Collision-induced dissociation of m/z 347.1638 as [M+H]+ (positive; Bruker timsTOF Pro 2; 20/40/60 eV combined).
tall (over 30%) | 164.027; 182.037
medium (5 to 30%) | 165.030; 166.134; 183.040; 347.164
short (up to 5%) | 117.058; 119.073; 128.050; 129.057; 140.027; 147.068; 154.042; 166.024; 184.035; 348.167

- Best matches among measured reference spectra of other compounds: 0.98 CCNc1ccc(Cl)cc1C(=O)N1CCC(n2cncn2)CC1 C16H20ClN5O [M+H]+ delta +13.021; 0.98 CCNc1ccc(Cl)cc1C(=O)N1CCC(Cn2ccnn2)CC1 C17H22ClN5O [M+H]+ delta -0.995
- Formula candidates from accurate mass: C18H23ClN4O (+1.4 ppm), C11H26N2O10 (-6.4 ppm), C15H26F4O2S (-7.1 ppm), C15H23FN2O6 (+7.2 ppm), C15H27ClN4OS (-8.3 ppm); 64 CHNOPSFCl formulas within 10 ppm
- Which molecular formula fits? C18H23ClN4O
- Ring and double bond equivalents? 9
- Structure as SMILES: CCNc1ccc(Cl)cc1C(=O)N1CCC(c2ccnn2C)CC1
